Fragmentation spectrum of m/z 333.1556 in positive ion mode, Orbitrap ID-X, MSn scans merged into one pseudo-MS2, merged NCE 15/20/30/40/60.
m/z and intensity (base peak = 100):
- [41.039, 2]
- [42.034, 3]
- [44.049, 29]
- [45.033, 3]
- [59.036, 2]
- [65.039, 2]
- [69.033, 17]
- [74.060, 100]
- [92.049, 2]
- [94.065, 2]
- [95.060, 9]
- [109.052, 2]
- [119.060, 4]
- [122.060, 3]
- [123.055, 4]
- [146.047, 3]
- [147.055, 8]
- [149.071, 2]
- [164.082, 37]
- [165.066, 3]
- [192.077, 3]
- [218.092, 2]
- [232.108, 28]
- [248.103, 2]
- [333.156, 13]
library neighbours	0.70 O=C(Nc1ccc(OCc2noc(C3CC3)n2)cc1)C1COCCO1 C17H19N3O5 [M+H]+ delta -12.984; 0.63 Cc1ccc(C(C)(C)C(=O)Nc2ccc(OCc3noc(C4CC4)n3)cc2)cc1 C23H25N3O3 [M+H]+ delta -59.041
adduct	[M+H]+
formula	C16H20N4O4
fragments	232.108 C12H14N3O2+, 164.082 C8H10N3O+, 147.055 C8H7N2O+, 123.055 C6H7N2O+, 95.060 C5H7N2+, 74.060 C3H8NO+, 69.033 C4H5O+, 44.049 C2H6N+
smiles	COCC(N)C(=O)Nc1ccc(OCc2noc(C3CC3)n2)cc1
name	2-amino-N-{4-[(5-cyclopropyl-1,2,4-oxadiazol-3-yl)methoxy]phenyl}-3-methoxypropanamide
